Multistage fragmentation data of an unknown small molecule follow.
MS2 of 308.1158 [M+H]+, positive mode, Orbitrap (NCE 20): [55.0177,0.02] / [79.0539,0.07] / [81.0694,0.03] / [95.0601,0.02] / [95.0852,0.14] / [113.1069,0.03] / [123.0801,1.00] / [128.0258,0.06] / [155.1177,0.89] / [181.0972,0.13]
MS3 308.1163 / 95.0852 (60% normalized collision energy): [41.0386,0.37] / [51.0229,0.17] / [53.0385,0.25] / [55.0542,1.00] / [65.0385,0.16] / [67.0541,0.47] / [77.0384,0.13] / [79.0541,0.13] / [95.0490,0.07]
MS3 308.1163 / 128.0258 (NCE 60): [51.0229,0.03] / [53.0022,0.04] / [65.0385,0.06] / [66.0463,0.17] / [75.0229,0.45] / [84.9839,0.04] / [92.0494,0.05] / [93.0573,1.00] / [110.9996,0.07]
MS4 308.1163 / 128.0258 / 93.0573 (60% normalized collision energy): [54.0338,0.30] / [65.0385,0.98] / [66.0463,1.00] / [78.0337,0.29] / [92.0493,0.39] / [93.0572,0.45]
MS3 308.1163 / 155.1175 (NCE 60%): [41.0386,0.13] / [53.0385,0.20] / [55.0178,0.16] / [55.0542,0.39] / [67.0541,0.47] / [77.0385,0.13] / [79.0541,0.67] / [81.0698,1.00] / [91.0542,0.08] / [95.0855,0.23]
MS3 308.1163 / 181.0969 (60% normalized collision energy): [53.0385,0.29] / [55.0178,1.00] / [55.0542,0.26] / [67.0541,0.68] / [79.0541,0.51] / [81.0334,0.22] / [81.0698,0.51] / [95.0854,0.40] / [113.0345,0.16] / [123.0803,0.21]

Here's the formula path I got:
C15H19ClN3O2+, minus C8H8ClN3O2 gives C7H11+
C15H19ClN3O2+, minus C9H12N2O2 gives C6H7ClN+, minus Cl gives C6H7N+
C15H19ClN3O2+, minus C7H4ClNO gives C8H15N2O+
C15H19ClN3O2+, minus C6H6ClN gives C9H13N2O2+
formula	C15H18ClN3O2
class	N-phenylureas
smiles	O=C(NNC(=O)C1C2CCCCC21)Nc1ccc(Cl)cc1
